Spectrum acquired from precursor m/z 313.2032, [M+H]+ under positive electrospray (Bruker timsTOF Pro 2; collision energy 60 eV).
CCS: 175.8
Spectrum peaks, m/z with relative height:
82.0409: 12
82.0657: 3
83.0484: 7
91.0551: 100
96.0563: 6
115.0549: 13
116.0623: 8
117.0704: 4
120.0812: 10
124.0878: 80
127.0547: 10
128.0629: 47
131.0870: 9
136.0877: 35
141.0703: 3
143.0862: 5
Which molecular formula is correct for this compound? C18H24N4O. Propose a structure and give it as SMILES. c1ccc(C(NCc2nnc3n2CCCC3)C2CCOC2)cc1.
